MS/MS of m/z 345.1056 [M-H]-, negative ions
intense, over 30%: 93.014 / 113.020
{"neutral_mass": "346.1129", "formula": "C18H16F2N2O3", "precursor_ion": "C18H15F2N2O3-", "fragments": "113.020 C6H3F2-", "smiles": "COc1ccc(NC(=O)c2c(F)cccc2F)cc1N1CCCC1=O", "name": "2,6-difluoro-N-[4-methoxy-3-(2-oxopyrrolidin-1-yl)phenyl]benzamide", "instrument": "Orbitrap ID-X", "collision_energy": "60% (normalized)"}
